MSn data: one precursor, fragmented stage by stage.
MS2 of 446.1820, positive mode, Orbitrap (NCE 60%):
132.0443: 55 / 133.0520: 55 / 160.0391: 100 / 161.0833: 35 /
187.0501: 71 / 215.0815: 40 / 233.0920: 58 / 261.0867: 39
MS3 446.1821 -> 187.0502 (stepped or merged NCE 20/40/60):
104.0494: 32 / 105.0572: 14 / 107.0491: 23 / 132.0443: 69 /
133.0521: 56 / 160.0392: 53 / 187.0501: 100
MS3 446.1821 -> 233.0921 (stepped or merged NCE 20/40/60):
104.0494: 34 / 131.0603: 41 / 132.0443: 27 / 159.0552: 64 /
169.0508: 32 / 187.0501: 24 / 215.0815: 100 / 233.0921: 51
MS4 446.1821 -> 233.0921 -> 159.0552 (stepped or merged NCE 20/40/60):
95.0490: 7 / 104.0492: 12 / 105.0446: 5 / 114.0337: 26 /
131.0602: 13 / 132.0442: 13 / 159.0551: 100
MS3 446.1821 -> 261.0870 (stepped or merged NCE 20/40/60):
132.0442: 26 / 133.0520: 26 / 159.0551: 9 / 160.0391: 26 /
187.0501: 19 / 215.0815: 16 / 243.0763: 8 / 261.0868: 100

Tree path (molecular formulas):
C24H24N5O4+ -(C14H17N3O2)-> C10H7N2O2+
Question: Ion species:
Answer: [M+H]+
Question: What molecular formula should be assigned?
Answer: C24H23N5O4
Question: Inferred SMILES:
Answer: CCOc1ccc(-n2ccc(=O)c(C(=O)Nc3c(C)n(C)n(-c4ccccc4)c3=O)n2)cc1
